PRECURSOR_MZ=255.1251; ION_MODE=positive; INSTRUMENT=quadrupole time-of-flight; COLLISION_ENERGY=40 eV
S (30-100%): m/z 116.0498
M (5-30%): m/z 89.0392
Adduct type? [M+H]+
exact_mass_neutral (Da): 254.1168
Which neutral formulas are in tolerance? C11H15FN4O2 (-0.3 ppm), C10H22O5S (-3.8 ppm), C14H14N4O (+4.2 ppm), C11H24ClO2P (-9.5 ppm); 16 CHNOPSFCl formulas within 10 ppm
So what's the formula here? C14H14N4O
Structural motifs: nitrile; benzene ring
Write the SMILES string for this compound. C1(Cc2nnc(NCc3ccc(C#N)cc3)o2)CC1
Name: 4-({[5-(cyclopropylmethyl)-1,3,4-oxadiazol-2-yl]amino}methyl)benzonitrile
